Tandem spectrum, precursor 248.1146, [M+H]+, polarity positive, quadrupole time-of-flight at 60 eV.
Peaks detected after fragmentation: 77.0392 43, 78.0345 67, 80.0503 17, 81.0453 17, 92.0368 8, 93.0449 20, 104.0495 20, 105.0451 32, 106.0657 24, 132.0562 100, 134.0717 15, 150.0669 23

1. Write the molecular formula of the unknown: C11H13N5O2
2. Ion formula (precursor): C11H14N5O2+
3. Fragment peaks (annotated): 134.0717 C7H8N3+; 132.0562 C7H6N3+
4. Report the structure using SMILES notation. c12cc(C(=O)N(C)C(=O)NC)cnc1[nH]nc2C
